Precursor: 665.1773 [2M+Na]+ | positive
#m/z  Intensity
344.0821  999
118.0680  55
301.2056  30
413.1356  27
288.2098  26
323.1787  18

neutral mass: 321.0925
formula: C15H13F2N3O3
rdbe: 10
smiles: O=C(O)c1cc(NC(=O)C2(c3c(F)cccc3F)CCC2)n[nH]1
instrument: Bruker timsTOF Pro 2
collision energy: 40 eV
ccs: 258.4
